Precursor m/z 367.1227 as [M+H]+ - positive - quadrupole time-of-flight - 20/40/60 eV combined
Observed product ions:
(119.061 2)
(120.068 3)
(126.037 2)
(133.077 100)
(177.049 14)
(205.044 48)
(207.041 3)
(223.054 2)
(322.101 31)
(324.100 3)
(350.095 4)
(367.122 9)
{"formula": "C19H18N4O2S", "smiles": "Cc1ccc(-c2nc(C(=O)N3c4ccccc4CC3C(N)=O)cs2)n1C"}
